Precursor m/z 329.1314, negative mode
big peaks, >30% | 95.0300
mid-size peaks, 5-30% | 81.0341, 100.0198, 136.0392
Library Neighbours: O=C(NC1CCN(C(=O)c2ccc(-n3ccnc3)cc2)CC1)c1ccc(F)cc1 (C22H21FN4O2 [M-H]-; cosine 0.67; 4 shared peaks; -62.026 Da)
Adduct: [M-H]-
Formula: C18H19FN2O3
Fragments: 136.0392 C7H6NO2-, 95.0300 C6H4F-, 81.0341 C5H5O-
Smiles: C1CC(NC(=O)c2ccc(F)cc2)CCN1C(=O)c1ccoc1C
Instrument: Bruker timsTOF Pro 2
Collision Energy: 60 eV
Ccs: 184.2
